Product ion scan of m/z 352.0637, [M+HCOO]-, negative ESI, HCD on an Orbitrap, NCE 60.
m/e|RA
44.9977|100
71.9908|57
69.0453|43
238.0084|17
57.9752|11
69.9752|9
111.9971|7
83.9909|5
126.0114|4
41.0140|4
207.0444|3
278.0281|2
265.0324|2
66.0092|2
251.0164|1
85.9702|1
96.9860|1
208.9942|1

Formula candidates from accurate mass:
C13H14ClN5S (-1.1 ppm), C18H10FNO3 (+3.3 ppm), C10H14F5NO2S (-3.4 ppm), C18H13NO2S (-3.9 ppm), C10H20ClF2NOS2 (+3.9 ppm); 35 CHNOPSFCl formulas within 5 ppm
Q: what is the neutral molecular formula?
C13H14ClN5S
Best-matching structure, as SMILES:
c1cc(NCc2nnc(SCC#N)n2CC)ccc1Cl
